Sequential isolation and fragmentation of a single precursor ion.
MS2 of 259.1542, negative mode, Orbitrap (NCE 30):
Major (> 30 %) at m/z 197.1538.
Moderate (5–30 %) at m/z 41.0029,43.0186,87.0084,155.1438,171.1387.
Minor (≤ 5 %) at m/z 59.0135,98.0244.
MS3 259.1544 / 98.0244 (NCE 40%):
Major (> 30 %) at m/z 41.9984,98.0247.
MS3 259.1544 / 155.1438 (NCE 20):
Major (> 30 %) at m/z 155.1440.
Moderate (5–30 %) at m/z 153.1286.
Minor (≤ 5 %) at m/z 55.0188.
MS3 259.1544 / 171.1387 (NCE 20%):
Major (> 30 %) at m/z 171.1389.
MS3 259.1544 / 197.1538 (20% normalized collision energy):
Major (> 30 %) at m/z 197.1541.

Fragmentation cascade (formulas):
C13H23O5-, minus C3H4O4 gives C10H19O-
C13H23O5-, minus C3H4O3 gives C10H19O2-
C13H23O5-, minus CH2O3 gives C12H21O2-
Q: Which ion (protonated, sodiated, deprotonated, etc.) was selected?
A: [M-H]-
Q: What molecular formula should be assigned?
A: C13H24O5
Q: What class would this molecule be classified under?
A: Hydroxy acids and derivatives / Medium-chain hydroxy acids and derivatives
Q: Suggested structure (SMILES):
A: CCCCCCCCC(C(=O)O)C(O)CC(=O)O
